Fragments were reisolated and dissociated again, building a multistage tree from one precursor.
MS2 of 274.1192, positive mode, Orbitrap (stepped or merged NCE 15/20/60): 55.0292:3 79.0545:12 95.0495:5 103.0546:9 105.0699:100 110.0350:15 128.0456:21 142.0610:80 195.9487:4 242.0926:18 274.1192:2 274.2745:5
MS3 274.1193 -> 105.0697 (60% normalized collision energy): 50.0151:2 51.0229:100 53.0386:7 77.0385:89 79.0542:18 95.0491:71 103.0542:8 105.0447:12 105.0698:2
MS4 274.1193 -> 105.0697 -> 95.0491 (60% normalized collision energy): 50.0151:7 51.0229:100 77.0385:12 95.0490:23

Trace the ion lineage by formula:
C14H16N3O3+ -(C6H7N3O3)-> C8H9+
{"adduct": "[M+H]+", "formula": "C14H15N3O3", "smiles": "c1(C(C)C(=O)Nc2cn[nH]c2C(=O)OC)ccccc1"}
